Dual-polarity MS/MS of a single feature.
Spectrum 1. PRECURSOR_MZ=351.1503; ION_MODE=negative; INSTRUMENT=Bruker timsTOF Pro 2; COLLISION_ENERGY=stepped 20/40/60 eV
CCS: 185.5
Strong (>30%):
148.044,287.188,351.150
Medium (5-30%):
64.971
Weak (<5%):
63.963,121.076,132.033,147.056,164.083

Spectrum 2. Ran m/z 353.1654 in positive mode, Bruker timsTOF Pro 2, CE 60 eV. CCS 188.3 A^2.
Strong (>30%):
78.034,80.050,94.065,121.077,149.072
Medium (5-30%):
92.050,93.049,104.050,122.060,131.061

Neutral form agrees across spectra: 352.1576 from 351.1503 as [M-H]-, 352.1581 from 353.1654 as [M+H]+.
FORMULA	C16H24N4O3S
FRAGMENTS	from the [M-H]- precursor, 148.044 C5H10NO2S-; 132.033 C7H4N2O-; 64.971 HO2S-; 63.963 O2S-
SMILES	CN(C)c1ncccc1C(=O)N1CC(S(=O)(=O)NC2CCCC2)C1
NAME	N-cyclopentyl-1-[2-(dimethylamino)pyridine-3-carbonyl]azetidine-3-sulfonamide
